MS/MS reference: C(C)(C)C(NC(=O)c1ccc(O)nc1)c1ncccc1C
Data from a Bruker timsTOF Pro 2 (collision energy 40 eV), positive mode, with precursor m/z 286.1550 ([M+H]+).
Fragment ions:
high (> 30 %)	122.025 [C6H4NO2+]	148.113 [C10H14N+]
mid (5–30 %)	94.030 [C5H4NO+]	106.066 [C7H8N+]	107.074 [C7H9N+]	118.066	132.082 [C9H10N+]	133.089 [C9H11N+]
low (≤ 5 %)	120.082
Collision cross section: 168.3
